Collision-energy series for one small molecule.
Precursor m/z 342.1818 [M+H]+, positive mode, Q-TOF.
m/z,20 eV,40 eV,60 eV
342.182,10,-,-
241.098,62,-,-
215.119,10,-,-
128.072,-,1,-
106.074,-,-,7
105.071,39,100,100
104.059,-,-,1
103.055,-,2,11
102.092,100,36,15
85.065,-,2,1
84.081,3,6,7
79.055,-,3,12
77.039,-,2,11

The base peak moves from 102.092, C5H12NO+, at the lowest energy to 105.071, C8H9+, at the highest.
1. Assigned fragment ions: 241.098 C14H13N2O2+, 105.071 C8H9+, 103.055 C8H7+, 102.092 C5H12NO+, 79.055 C6H7+, 77.039 C6H5+
2. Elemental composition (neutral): C19H23N3O3
3. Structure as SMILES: Cc1ccc(Cn2cccc(NC(=O)N3CCCC3CO)c2=O)cc1
